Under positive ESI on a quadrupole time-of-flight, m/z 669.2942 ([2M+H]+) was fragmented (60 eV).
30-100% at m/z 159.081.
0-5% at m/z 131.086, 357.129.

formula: C19H18N4O2
groups: amide; benzene ring; pyridine
smiles: O=C(NCc1nc(-c2ccccn2)no1)c1ccc2c(c1)CCCC2
